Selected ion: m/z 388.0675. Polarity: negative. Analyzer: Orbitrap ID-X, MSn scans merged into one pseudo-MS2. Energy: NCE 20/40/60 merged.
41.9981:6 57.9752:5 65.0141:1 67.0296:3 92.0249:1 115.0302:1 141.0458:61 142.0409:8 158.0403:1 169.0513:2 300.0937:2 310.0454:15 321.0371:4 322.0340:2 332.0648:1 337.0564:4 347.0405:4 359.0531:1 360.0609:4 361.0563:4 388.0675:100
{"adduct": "[M-H]-", "formula": "C20H12FN5OS", "precursor_ion": "C20H11FN5OS-", "fragments": "142.0409 C8H4N3-; 41.9981 CNO-", "rdbe": "17", "smiles": "n1ccc(-c2nc3cc(-c4ccc(F)cc4)sc3c(=O)[nH]2)cc1-n1cccn1"}
